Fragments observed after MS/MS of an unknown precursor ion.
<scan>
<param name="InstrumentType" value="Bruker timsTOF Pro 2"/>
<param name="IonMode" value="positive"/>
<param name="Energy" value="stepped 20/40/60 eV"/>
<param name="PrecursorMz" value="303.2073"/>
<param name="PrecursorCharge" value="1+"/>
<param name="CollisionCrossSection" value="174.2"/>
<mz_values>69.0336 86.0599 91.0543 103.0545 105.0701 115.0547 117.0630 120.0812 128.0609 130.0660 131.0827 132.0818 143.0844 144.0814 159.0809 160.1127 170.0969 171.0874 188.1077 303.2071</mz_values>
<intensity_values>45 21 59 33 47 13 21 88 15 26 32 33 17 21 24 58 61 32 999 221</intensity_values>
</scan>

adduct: [M+H]+
diagnostic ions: 91.0543 = benzyl/tropylium
formula: C18H26N2O2
rdbe: 7
smiles: O=C1CCCN1CC(NCC1CCCCO1)c1ccccc1
